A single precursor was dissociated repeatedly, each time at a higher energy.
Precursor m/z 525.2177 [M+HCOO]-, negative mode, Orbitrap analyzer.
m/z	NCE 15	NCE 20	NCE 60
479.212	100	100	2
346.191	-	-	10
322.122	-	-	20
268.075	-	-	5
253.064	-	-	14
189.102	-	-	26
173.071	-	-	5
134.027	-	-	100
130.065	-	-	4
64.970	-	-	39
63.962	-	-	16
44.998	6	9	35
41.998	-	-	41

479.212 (C26H31N4O3S-) dominates at low energy and 134.027 (C4H8NO2S-) at high energy.
Question: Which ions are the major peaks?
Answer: 479.212 C26H31N4O3S-; 346.191 C22H24N3O-; 322.122 C15H20N3O3S-; 253.064 C11H13N2O3S-; 189.102 C11H13N2O-; 134.027 C4H8NO2S-; 64.970 HO2S-; 63.962 O2S-
Question: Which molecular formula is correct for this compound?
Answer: C26H32N4O3S
Question: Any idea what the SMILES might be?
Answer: Cc1ccc2[nH]cc(CCNC(=O)c3ccc(N4CCCC4)c(S(=O)(=O)N4CCCC4)c3)c2c1
Question: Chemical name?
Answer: N-[2-(5-METHYL-1H-INDOL-3-YL)ETHYL]-4-(PYRROLIDIN-1-YL)-3-(PYRROLIDINE-1-SULFONYL)BENZAMIDE
